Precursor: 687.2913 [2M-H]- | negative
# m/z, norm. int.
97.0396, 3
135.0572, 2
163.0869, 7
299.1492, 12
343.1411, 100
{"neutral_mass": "344.1485", "formula": "C17H20N4O4", "fragments": "343.1411 C17H19N4O4-; 163.0869 C9H11N2O-", "smiles": "CCc1nc(C2(NC(=O)c3ccc(C(=O)O)c(C)n3)CCCC2)no1", "instrument": "Bruker timsTOF Pro 2", "collision_energy": "40 eV", "ccs": "258.9"}
